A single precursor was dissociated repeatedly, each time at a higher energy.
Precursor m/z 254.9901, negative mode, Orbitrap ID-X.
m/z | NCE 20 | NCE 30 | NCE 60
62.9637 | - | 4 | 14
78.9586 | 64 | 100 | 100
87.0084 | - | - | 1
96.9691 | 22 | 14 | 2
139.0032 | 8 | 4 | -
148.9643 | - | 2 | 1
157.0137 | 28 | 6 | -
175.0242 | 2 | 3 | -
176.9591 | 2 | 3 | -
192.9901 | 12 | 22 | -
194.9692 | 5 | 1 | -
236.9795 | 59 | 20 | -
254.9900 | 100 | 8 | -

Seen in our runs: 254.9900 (C6H8O9P-) tops the low-energy scan, 78.9586 (O3P-) tops the high-energy scan.
Q: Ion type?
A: [M-H]-
Q: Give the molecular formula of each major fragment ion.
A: 236.9795 C6H6O8P-; 192.9901 C5H6O6P-; 157.0137 C6H5O5-; 96.9691 H2O4P-; 78.9586 O3P-; 62.9637 O2P-
Q: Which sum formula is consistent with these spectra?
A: C6H9O9P
Q: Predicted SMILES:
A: O=C1OC(C(O)CO)C(O)=C1OP(=O)(O)O
Q: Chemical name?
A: L-Ascorbic acid 2-phosphate
